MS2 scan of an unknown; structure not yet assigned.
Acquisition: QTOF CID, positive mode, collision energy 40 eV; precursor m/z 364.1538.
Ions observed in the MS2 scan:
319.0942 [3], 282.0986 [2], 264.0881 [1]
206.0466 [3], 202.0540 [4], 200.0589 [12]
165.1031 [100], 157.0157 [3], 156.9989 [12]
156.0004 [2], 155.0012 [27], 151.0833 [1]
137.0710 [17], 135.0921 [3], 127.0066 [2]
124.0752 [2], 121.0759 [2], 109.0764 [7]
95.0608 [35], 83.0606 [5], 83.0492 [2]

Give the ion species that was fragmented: [M+H]+
Calc. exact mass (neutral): 363.1462
Proposed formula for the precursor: C17H23ClN5O2+
Peak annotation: 200.0589 C8H11ClN3O+; 165.1031 C9H13N2O+; 155.0012 C6H4ClN2O+; 137.0710 C7H9N2O+; 95.0608 C5H7N2+
Interpret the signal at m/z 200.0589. C8H11ClN3O+
Single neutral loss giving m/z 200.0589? C9H12N2O
Deduce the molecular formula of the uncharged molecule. C17H22ClN5O2
Double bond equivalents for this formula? 9
List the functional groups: amide; aniline nitrogen; pyridine; pyrazole; aryl chloride
Chemical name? 5-chloro-N,N-dimethyl-6-{[(2R,3S)-2-(1-methyl-1H-pyrazol-4-yl)oxan-3-yl]amino}pyridine-3-carboxamide
Translate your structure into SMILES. CN(C)C(=O)c1cnc(NC2CCCOC2c2cnn(C)c2)c(Cl)c1
